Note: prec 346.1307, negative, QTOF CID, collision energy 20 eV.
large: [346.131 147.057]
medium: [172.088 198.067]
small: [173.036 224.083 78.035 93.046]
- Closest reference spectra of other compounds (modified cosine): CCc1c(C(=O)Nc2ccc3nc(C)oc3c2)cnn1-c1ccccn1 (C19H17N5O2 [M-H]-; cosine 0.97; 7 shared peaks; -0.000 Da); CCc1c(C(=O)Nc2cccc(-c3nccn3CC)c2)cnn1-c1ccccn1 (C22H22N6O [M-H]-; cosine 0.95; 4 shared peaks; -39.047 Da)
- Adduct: [M-H]-
- Based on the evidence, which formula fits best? C19H17N5O2
- Peak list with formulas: 198.067 C11H8N3O-, 172.088 C10H10N3-, 147.057 C8H7N2O-
- Enter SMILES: CCc1c(C(=O)Nc2ccc3c(c2)C(=O)NC3)cnn1-c1ccccn1
